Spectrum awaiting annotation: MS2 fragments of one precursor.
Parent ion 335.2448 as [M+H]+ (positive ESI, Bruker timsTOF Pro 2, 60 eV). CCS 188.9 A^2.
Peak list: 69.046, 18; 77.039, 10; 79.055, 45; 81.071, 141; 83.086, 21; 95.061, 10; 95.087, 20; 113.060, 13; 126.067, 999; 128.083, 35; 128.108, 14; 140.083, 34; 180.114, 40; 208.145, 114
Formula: C18H30N4O2. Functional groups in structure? amide. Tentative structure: Cn1nc(CC2CCCCC2NC(=O)C2CC(C)(C)C2)n(C)c1=O.
